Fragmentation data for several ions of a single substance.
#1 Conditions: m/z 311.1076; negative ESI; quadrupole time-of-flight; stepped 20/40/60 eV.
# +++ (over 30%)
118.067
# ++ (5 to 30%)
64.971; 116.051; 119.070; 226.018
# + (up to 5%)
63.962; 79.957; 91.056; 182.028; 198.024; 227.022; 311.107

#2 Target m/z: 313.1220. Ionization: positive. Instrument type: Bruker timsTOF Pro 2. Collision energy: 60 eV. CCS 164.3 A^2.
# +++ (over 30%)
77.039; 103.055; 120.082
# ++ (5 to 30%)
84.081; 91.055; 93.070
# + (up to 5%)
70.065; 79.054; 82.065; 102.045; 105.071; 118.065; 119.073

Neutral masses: 312.1149 from 311.1076 as [M-H]-; 312.1147 from 313.1220 as [M+H]+.
1. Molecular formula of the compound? C14H20N2O4S
2. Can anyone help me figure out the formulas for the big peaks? from the [M-H]- precursor, 226.018 C9H8NO4S-, 118.067 C8H8N-, 116.051 C8H6N-, 64.971 HO2S-
3. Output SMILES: CC1CCCN1S(=O)(=O)NC(Cc1ccccc1)C(=O)O
4. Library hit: (2R)-2-{[(2-methylpyrrolidin-1-yl)sulfonyl]amino}-3-phenylpropanoic acid
